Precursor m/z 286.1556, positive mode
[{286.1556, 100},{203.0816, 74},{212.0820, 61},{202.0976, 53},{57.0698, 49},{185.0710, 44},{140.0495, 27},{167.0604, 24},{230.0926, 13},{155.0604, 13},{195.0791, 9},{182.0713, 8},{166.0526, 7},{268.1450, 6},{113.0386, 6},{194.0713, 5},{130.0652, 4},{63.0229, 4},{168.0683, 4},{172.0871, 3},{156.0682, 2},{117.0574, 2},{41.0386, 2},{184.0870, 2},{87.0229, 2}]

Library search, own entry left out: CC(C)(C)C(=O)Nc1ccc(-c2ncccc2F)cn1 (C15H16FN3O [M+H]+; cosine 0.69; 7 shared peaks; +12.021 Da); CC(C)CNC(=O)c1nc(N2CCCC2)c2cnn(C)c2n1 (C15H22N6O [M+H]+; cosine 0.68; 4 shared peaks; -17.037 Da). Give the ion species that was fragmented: [M+H]+. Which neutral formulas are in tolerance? C9H19N9S (-0.3 ppm), C16H19N3O2 (+2.1 ppm), C13H23ClF3N (+4.2 ppm); 11 CHNOPSFCl formulas within 5 ppm. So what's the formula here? C16H19N3O2. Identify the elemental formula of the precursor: C16H20N3O2+. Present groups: amide, alcohol, pyridine. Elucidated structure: CC(C)(C)C(=O)Nc1ccc(-c2cc(CO)ccn2)cn1. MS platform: Orbitrap ID-X, MSn scans merged into one pseudo-MS2. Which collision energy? NCE 20/40/45/60 merged.
